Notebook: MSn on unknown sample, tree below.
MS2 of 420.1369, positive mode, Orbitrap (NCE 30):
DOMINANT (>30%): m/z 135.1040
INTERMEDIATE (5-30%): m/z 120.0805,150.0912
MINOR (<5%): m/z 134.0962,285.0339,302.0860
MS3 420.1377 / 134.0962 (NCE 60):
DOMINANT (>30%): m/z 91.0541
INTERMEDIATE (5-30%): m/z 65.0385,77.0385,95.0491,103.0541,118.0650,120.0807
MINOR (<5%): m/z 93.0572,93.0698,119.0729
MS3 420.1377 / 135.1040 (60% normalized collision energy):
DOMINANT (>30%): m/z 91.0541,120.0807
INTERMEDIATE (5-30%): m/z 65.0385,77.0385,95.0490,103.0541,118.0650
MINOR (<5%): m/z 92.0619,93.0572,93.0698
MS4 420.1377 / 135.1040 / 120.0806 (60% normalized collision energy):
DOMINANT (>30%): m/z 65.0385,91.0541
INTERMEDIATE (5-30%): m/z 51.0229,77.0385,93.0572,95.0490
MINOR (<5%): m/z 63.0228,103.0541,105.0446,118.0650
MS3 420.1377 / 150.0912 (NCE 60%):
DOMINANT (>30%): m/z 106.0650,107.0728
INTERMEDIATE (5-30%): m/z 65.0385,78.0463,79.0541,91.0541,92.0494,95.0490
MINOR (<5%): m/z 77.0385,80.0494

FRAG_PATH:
C23H22N3O3S+, minus C14H10N2O3S gives C9H12N+
C23H22N3O3S+, minus C14H9N2O3S gives C9H13N+, minus CH3 gives C8H10N+
{"adduct": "[M+H]+", "formula": "C23H21N3O3S", "smiles": "CCc1ccccc1N(C)S(=O)(=O)c1ccccc1-c1nc(-c2ccccc2)no1", "name": "N-(2-ETHYLPHENYL)-N-METHYL-2-(3-PHENYL-1,2,4-OXADIAZOL-5-YL)BENZENE-1-SULFONAMIDE"}
